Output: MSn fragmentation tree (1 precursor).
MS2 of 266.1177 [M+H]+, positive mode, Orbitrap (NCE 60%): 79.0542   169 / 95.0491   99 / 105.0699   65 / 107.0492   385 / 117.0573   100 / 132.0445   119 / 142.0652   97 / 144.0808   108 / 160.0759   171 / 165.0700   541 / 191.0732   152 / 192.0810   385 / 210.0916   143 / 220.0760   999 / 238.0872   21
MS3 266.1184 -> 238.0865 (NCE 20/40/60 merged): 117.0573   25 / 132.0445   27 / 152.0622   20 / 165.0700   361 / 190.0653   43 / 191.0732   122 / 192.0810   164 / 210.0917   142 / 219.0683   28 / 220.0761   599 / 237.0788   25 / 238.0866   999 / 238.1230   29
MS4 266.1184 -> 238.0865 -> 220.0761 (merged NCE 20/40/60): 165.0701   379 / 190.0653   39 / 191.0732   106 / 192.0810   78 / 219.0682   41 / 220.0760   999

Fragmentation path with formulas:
C17H16NO2+ -(C2H4)-> C15H12NO2+ -(H2O)-> C15H10NO+
{"formula": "C17H15NO2", "smiles": "CCOc1ccccc1C=C1C(=O)Nc2ccccc21"}
